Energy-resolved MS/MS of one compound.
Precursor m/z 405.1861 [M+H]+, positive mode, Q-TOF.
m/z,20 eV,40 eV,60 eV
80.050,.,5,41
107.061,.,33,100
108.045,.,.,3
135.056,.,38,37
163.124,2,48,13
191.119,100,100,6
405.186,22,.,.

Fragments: 191.119 C11H15N2O+, 135.056 C7H7N2O+, 80.050 C5H6N+
Formula: C21H26ClFN4O
Smiles: CC(C)Cn1ncc(C(=O)NC2CCN(c3ccc(Cl)c(F)c3)C2)c1C1CC1
Name: N-[1-(4-chloro-3-fluorophenyl)pyrrolidin-3-yl]-5-cyclopropyl-1-(2-methylpropyl)-1H-pyrazole-4-carboxamide
